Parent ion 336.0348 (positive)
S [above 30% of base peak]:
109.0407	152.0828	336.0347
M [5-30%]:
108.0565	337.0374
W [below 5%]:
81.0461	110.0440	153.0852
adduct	[M+H]+
formula	C14H14BrN3O2
smiles	Cn1cnc(C(=O)N2CCOc3ccc(Br)cc3C2)c1
instrument	Bruker timsTOF Pro 2
collision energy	20/40/60 eV combined
ccs	167.2
